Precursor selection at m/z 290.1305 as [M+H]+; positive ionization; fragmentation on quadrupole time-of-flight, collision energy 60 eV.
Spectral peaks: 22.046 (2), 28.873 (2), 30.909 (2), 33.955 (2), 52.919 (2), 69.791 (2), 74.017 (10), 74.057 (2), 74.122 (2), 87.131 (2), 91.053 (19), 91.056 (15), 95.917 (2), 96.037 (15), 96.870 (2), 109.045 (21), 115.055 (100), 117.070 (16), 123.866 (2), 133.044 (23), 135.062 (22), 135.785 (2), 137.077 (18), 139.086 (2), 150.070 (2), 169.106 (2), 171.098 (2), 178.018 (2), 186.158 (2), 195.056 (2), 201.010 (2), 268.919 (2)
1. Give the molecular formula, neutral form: C15H16FN3O2
2. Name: 3-cyclopropyl-N-[(1S)-1-(4-fluoro-2-methylphenyl)ethyl]-1,2,4-oxadiazole-5-carboxamide
3. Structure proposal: Cc1cc(F)ccc1C(C)NC(=O)c1nc(C2CC2)no1
